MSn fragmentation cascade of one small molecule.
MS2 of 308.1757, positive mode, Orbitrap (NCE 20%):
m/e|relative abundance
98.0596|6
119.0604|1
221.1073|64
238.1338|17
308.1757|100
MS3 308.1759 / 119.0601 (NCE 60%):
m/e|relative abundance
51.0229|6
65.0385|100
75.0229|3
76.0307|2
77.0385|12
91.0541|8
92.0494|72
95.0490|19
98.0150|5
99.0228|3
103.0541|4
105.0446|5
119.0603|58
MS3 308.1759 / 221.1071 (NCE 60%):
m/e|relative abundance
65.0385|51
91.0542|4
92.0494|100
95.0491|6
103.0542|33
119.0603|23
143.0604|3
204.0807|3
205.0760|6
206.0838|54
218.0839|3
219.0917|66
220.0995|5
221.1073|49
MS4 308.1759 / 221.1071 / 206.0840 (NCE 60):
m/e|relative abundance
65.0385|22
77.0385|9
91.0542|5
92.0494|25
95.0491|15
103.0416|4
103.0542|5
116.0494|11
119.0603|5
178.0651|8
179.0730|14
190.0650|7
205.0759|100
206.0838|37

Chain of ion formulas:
C19H22N3O+, minus C12H15NO gives C7H7N2+
C19H22N3O+, minus C4H9NO gives C15H13N2+, minus CH3 gives C14H10N2+
Ion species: [M+H]+
Formula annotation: C19H21N3O
Structure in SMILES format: CC(C)C(=O)NC(Cc1ccccc1)c1nc2ccccc2[nH]1
